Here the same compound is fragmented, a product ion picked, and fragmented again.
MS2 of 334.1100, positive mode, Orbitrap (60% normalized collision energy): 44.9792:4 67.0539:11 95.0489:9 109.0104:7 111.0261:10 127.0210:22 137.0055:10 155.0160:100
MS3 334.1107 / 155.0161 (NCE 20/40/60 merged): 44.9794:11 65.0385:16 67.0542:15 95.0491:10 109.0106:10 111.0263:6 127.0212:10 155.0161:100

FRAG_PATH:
C17H20NO4S+, minus C10H13NO2 gives C7H7O2S+
{"adduct": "[M+H]+", "formula": "C17H19NO4S", "smiles": "Cc1sc(C(=O)O)cc1CN(C)CC1COc2ccccc2O1"}
